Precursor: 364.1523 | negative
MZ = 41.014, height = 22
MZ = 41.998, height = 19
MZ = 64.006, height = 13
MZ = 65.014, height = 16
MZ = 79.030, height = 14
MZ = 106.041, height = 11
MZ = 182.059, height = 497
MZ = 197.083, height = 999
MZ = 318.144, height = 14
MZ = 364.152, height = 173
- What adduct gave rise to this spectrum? [M-H]-
- Candidate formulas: C10H20F5N7O2 (-0.8 ppm), C18H19N7O2 (-1.2 ppm), C23H24FNS (-4.9 ppm); 38 CHNOPSFCl formulas within 5 ppm
- Deduce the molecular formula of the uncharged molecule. C18H19N7O2
- Main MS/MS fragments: 197.083 C11H9N4-, 182.059 C10H6N4-
- What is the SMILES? COC(C(=O)Nc1[nH]nc2c1c(-c1ccccc1)nn2C)c1cnn(C)c1
- Instrument: Orbitrap ID-X
- Energy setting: merged NCE 20/30/60
